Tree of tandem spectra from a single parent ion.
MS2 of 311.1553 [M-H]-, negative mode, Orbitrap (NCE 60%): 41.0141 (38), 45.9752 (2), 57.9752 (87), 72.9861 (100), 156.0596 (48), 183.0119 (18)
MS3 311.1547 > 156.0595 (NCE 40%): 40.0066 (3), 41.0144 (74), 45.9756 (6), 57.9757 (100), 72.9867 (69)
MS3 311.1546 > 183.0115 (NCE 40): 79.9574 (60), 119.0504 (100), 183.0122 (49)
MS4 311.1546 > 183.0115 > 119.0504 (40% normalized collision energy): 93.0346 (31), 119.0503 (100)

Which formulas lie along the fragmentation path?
C14H23N4O2S- -(C8H13NO2)-> C6H10N3S-
C14H23N4O2S- -(C8H18N)-> C6H5N3O2S-
What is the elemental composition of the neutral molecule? C14H24N4O2S. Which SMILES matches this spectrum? CC1(C)CC(NC(=O)Nc2nnc(C(C)(C)C)s2)CCO1.
